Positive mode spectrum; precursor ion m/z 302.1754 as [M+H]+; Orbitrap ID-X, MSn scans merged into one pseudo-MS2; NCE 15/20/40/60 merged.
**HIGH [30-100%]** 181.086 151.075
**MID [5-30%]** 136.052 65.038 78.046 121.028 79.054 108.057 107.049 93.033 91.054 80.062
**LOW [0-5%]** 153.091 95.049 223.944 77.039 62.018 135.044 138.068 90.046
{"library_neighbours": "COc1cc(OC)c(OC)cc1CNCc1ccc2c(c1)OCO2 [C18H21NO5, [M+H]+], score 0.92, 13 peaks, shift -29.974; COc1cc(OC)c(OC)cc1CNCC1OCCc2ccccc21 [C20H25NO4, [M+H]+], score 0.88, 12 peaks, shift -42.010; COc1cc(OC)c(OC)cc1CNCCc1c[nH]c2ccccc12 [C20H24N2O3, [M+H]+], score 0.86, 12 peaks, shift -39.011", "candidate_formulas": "C18H23NO3 (+1.1 ppm), C8H21F2N7O3 (+2.4 ppm), C15H24FNO4 (-2.7 ppm); 11 CHNOPSFCl formulas within 5 ppm", "formula": "C18H23NO3", "smiles": "COc1cc(OC)c(OC)cc1CNC(C)c1ccccc1"}
